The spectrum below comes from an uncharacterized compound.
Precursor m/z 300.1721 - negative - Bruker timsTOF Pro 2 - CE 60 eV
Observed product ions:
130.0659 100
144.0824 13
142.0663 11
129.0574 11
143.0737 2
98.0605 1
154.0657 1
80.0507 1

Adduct [M-H]- -> M = 300.1721 + 1.0073 = 301.1794 Da
How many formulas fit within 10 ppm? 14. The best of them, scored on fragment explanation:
C8H25FN7O2P +0.8 ppm, 90%
C10H23N9S -1.1 ppm, 91%
C17H23N3O2 +1.2 ppm, 100%
C10H20FN9O +6.3 ppm, 92%
C15H22F3N3 +9.3 ppm, 90%
C17H23N3O2 accounts for the largest share of fragment intensity and is selected (+1.2 ppm, RDBE 8).
Given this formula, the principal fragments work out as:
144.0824 C10H10N-, loss of C7H12N2O2
142.0663 C10H8N-, loss of C7H14N2O2
130.0659 C9H8N-, loss of C8H14N2O2
129.0574 C9H7N-, loss of C8H15N2O2
Explained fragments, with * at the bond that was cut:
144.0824 *Cc1c[nH]c2cccc(C)c12
142.0663 *Cc1c[nH]c2cccc(C)c12
130.0659 *c1c[nH]c2cccc(C)c12
129.0574 *c1c[nH]c2cccc(C)c12
Identified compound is 2-methyl-N-[2-(4-methyl-1H-indol-3-yl)ethyl]morpholine-4-carboxamide; C17H23N3O2; Cc1cccc2[nH]cc(CCNC(=O)N3CCOC(C)C3)c12
Similar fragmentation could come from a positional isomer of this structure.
